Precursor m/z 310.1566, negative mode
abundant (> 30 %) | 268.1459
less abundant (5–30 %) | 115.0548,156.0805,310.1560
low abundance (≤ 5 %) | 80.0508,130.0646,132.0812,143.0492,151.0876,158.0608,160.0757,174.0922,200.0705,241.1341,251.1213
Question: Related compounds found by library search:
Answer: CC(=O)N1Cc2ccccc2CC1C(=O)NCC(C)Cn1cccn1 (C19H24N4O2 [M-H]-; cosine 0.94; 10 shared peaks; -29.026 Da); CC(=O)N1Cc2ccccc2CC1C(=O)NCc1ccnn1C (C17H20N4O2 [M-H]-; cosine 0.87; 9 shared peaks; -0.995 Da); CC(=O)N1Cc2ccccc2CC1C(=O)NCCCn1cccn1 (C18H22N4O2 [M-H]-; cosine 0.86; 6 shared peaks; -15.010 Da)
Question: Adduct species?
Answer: [M-H]-
Question: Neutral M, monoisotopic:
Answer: 311.1634
Question: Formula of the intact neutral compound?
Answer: C18H21N3O2
Question: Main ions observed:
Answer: 268.1459 C16H18N3O-, 156.0805 C11H10N-, 132.0812 C9H10N-, 130.0646 C9H8N-, 115.0548 C9H7-
Question: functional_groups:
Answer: amide; benzene ring
Question: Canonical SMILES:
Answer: CC(=O)N1Cc2ccccc2CC1C(=O)NCc1cccn1C
Question: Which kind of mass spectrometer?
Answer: Bruker timsTOF Pro 2
Question: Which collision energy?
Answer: 20/40/60 eV combined
Question: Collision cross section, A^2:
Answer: 174.6
